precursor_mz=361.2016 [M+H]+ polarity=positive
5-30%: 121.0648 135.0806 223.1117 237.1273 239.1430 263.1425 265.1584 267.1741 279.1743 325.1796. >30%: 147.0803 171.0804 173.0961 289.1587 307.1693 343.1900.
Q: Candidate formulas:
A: C12H30FN4O5P (+1.5 ppm), C21H28O5 (+1.8 ppm), C16H29ClF4N2 (-3.4 ppm); 25 CHNOPSFCl formulas within 5 ppm
Q: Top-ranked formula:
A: C21H28O5
Q: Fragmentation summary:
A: 343.1900 C21H27O4+, 173.0961 C12H13O+, 147.0803 C10H11O+
Q: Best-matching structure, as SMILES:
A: CC12C=CC(=O)C=C1CCC1C2C(O)CC2(C)C1CCC2(O)C(=O)CO
Q: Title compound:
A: prednisolone
Q: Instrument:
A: Orbitrap ID-X
Q: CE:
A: 20% (normalized)
